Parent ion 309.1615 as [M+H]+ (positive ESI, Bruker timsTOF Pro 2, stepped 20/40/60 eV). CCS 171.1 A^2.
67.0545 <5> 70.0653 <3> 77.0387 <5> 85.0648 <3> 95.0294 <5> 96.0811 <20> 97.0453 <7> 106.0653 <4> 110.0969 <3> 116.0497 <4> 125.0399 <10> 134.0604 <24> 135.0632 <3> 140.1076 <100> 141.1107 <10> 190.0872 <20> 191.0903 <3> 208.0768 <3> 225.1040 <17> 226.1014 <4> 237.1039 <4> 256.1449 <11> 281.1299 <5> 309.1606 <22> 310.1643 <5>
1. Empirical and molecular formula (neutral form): C16H21FN2O3
2. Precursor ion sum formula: C16H22FN2O3+
3. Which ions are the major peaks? 225.1040 C11H14FN2O2+; 140.1076 C8H14NO+; 134.0604 C8H8NO+; 125.0399 C7H6FO+; 96.0811 C6H10N+
4. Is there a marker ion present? 77.0387 = phenyl
5. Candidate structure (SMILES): C1(NC2CN(C(=O)COc3ccccc3F)C2)CCOCC1
